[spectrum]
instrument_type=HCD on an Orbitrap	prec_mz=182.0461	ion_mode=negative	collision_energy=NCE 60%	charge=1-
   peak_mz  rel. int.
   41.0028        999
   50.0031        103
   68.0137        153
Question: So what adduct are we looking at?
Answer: [M-H]-
Question: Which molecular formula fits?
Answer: C8H9NO4
Question: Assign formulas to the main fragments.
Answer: 68.0137 C3H2NO-, 50.0031 C3N-, 41.0028 C2HO-
Question: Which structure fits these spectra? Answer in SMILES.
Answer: CC1(c2nocc2C(=O)O)COC1
